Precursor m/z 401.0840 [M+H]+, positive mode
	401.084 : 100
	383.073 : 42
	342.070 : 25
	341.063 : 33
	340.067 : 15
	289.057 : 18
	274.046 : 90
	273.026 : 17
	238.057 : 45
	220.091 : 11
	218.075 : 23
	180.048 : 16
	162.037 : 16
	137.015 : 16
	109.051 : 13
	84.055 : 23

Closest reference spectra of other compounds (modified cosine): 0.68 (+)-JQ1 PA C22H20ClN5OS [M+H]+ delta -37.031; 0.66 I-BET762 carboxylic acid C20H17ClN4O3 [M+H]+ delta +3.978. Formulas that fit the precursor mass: C16H17F5O4S (-0.1 ppm), C10H19F3N2O9S (+1.0 ppm), C19H17ClN4O2S (+1.6 ppm); 120 CHNOPSFCl formulas within 5 ppm. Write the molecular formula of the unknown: C19H17ClN4O2S. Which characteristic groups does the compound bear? carboxylic acid; benzene ring; thiophene; aryl chloride. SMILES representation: Cc1sc2c(c1C)C(c1ccc(Cl)cc1)=NC(CC(=O)O)c1nnc(C)n1-2. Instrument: Orbitrap ID-X. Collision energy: NCE 20/30/60 merged.
